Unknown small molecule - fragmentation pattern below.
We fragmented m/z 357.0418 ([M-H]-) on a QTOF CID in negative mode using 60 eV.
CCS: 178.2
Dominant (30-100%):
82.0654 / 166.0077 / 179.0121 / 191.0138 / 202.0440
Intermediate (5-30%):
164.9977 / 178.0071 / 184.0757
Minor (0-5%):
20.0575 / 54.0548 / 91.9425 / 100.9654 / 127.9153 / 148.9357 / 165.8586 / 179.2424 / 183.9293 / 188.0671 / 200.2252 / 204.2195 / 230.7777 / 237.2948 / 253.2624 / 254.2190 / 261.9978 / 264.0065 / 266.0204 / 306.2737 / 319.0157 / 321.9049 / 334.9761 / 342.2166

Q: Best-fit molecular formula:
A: C15H16Cl2N2O4
Q: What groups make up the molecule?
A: carboxylic acid, amide, benzene ring, piperidine, aryl chloride
Q: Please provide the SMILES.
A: CNC(=O)C1CCC(C(=O)O)N(C(=O)c2cc(Cl)ccc2Cl)C1
